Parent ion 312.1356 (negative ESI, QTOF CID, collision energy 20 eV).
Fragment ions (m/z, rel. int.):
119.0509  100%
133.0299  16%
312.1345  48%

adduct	[M-H]-
neutral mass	313.1426
formula	C17H19N3O3
groups	amide, benzene ring, pyrazole
smiles	Cn1cc(C2OCCC2NC(=O)C2COc3ccccc32)cn1
